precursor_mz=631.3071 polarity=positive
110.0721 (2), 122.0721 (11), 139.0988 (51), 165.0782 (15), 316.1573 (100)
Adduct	[2M+H]+
Formula	C16H18FN5O
Fragments	316.1573 C16H19FN5O+
Rdbe	10
Smiles	C(=O)(NCc1nnc2n1CCC2)NC1(c2cccc(F)c2)CC1
Instrument	Bruker timsTOF Pro 2
Collision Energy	20/40/60 eV combined
Ccs	235.5
